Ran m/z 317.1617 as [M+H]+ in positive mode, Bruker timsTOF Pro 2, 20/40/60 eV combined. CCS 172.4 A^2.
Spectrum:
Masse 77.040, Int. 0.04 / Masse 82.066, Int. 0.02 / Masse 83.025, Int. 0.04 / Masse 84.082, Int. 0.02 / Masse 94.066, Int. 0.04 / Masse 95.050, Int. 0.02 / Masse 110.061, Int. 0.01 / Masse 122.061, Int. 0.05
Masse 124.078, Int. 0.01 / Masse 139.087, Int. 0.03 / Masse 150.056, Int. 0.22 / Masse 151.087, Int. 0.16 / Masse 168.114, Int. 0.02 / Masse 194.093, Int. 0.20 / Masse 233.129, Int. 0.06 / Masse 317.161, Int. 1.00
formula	C16H20N4O3
rdbe	9
groups	amide, piperidine
smiles	Cc1noc(C2CCCN(C(=O)c3noc4c3CCCC4)C2)n1
